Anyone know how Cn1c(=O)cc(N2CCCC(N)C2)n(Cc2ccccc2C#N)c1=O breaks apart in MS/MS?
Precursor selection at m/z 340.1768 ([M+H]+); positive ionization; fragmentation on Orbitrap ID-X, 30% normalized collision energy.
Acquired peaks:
83.073 7 C5H9N+
84.080 13 C5H10N+
116.049 100 C8H6N+
134.060 5
151.086 8
152.081 4 C7H10N3O+
194.092 10 C9H12N3O2+
199.122 3
206.092 6 C10H12N3O2+
207.100 15 C10H13N3O2+
208.108 20 C10H14N3O2+
266.128 34 C16H16N3O+
269.103 3 C14H13N4O2+
283.155 4 C16H19N4O+
323.150 68 C18H19N4O2+
340.176 19 C18H22N5O2+
